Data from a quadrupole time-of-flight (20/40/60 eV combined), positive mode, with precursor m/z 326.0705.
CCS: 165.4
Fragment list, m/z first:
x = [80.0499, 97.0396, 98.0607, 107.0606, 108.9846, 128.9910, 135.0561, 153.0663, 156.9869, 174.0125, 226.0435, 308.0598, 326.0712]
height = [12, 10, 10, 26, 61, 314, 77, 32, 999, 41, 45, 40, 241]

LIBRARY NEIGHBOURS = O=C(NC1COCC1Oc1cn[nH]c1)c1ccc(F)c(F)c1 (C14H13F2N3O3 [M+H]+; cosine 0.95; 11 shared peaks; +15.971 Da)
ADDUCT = [M+H]+
FORMULA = C14H13ClFN3O3
FRAGMENTS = 308.0598 C14H12ClFN3O2+; 226.0435 C11H10ClFNO+; 174.0125 C7H6ClFNO+; 156.9869 C7H3ClFO+; 153.0663 C7H9N2O2+; 128.9910 C6H3ClF+
NEUTRAL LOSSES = H2O (water) to 308.0598
RDBE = 9
GROUPS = amide; benzene ring; pyrazole; aryl fluoride; aryl chloride
SMILES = O=C(NC1COCC1Oc1cn[nH]c1)c1cccc(F)c1Cl
